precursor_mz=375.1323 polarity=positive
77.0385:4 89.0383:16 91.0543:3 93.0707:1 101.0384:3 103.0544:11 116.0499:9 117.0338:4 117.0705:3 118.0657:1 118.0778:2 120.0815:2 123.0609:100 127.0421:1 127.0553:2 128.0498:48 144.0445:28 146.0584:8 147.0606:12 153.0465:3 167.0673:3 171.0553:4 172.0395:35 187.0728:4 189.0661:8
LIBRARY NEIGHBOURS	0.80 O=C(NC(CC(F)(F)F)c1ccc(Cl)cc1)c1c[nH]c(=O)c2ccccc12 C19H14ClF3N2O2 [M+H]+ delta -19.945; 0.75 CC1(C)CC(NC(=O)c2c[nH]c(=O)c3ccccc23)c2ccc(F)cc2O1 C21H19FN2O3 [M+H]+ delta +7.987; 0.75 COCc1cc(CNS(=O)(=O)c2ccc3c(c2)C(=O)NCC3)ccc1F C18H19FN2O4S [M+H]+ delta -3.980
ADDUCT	[M+H]+
FORMULA	C20H17F3N2O2
PRECURSOR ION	C20H18F3N2O2+
NAME	1-oxo-N-[3,3,3-trifluoro-1-(4-methylphenyl)propyl]-1,2-dihydroisoquinoline-4-carboxamide
SMILES	Cc1ccc(C(CC(F)(F)F)NC(=O)c2c[nH]c(=O)c3ccccc23)cc1
INSTRUMENT	Bruker timsTOF Pro 2
COLLISION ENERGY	60 eV
CCS	189.8
